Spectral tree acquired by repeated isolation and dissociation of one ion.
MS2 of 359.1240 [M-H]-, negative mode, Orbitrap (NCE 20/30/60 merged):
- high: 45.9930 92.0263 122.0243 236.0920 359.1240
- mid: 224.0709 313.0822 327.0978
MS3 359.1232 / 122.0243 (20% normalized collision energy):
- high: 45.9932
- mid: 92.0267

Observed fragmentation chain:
C18H19N2O6-, minus C12H15NO4 gives C6H4NO2-
1. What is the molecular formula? C18H20N2O6
2. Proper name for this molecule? nitrendipine
3. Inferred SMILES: CCOC(=O)C1=C(C)NC(C)=C(C(=O)OC)C1c1cccc([N+](=O)[O-])c1
